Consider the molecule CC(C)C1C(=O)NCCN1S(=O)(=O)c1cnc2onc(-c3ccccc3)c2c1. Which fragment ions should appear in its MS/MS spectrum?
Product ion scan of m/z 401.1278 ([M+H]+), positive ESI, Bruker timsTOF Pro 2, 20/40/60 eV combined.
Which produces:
strong (>30%): 197.072 213.066 261.033 401.128
medium (5-30%): 77.039 128.050 140.050 168.045 168.069 169.075 185.071 195.056 196.064
weak (<5%): 141.058 167.061 184.040
